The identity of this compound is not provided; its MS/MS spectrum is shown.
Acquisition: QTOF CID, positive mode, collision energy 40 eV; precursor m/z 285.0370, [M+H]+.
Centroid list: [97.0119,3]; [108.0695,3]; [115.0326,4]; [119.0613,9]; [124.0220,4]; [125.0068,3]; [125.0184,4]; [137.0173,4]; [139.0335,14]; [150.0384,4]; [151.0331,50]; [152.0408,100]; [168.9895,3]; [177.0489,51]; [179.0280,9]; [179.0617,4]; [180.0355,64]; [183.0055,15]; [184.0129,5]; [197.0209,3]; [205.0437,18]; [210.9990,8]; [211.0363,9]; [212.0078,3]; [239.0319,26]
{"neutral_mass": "284.0289", "precursor_ion": "C11H13N2O3S2+", "fragments": "180.0355 C8H8N2OS+, 152.0408 C7H8N2S+, 151.0331 C7H7N2S+", "formula": "C11H12N2O3S2", "rdbe": "7", "groups": "carboxylic acid; thioether; thiazole; pyrimidine", "smiles": "Cc1csc2nc(CSC(C)C(=O)O)cc(=O)n12"}
